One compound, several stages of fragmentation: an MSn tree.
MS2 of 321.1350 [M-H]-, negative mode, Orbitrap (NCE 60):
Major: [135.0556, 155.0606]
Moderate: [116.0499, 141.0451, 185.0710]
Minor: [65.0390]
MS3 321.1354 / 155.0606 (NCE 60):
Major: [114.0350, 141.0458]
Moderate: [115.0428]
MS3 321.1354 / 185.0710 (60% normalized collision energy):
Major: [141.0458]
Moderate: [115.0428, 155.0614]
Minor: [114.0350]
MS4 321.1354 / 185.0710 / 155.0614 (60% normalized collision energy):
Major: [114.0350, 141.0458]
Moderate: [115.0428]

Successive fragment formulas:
C18H17N4O2-, minus C8H10N2O2 gives C10H7N2-
C18H17N4O2-, minus C7H8N2O gives C11H9N2O-, minus CH2O gives C10H7N2-
- Predicted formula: C18H18N4O2
- Annotated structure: O=C(NCCn1cnc(C2CC2)cc1=O)c1ccc2cc[nH]c2c1
